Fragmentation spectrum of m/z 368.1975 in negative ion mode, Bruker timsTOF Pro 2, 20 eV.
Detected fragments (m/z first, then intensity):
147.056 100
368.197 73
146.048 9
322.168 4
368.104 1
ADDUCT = [M-H]-
FORMULA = C21H27N3O3
SMILES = c1c(-c2noc(C3CCC(NC(=O)C4CCCC4)CC3)n2)ccc(O)c1C
